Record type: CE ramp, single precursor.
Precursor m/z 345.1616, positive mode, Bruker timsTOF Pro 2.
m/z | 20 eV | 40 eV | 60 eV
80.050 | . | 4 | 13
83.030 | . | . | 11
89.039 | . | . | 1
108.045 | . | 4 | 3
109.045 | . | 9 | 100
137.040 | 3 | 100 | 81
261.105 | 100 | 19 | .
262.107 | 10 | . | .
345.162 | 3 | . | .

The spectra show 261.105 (C14H14FN2O2+) as the strongest signal at low energy, with 109.045 (C7H6F+) taking its place at high energy.
Ion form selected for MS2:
[M+H]+
Main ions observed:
261.105 C14H14FN2O2+, 137.040 C8H6FO+, 109.045 C7H6F+
Proposed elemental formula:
C19H21FN2O3
Propose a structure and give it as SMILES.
Cc1ccc(C(=O)NCc2ccnc(OC3CCOCC3)c2)cc1F
